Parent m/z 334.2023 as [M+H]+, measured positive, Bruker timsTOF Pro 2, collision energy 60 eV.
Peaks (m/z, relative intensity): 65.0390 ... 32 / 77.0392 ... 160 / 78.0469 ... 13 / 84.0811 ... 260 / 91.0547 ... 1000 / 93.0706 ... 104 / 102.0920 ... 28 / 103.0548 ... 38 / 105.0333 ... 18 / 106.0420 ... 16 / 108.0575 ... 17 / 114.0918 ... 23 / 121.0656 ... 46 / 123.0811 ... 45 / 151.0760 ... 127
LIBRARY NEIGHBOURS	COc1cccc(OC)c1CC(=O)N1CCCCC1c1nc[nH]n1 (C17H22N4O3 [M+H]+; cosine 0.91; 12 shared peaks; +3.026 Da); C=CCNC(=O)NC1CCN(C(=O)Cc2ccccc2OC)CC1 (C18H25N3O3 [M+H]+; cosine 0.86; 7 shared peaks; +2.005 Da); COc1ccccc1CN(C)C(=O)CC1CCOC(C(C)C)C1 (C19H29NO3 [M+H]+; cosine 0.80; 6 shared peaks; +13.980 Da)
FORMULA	C19H27NO4
FRAGMENTS	91.0547 C7H7+; 84.0811 C5H10N+; 77.0392 C6H5+
DIAGNOSTIC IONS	91.0547 = benzyl/tropylium, 84.0811 = tetrahydropyridinium (piperidine type), 77.0392 = phenyl
SMILES	COc1cccc(OC)c1CC(=O)N1CCCC(OCC2CC2)C1
